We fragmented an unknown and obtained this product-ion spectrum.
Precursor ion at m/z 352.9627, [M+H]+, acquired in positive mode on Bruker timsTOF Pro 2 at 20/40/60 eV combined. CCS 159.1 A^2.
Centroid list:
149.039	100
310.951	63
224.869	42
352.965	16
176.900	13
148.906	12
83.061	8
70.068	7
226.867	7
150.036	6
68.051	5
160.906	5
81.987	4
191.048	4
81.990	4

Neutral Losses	C2H2O (ketene) to 310.951
Formula	C10H13BrN2O3S2
Smiles	CC(=O)NC1CCN(S(=O)(=O)c2sccc2Br)C1
